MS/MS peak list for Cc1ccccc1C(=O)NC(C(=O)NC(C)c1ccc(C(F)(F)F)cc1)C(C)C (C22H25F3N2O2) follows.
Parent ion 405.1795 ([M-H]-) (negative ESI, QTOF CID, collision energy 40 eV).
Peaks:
91.056;186 (C7H7-)
97.005;50
134.061;428 (C8H8NO-)
144.046;78 (C9H6NO-)
145.027;922 (C7H4F3-)
168.063;188 (C9H8F2N-)
174.057;666 (C10H8NO2-)
188.107;116 (C12H14NO-)
189.067;165 (C10H9N2O2-)
190.124;210 (C12H16NO-)
214.048;63
216.103;496 (C13H14NO2-)
243.075;54 (C11H10F3N2O-)
270.064;182
313.117;229 (C15H16F3N2O2-)
362.125;108 (C19H17F3N2O2-)
390.156;175 (C21H21F3N2O2-)
405.182;999 (C22H24F3N2O2-)
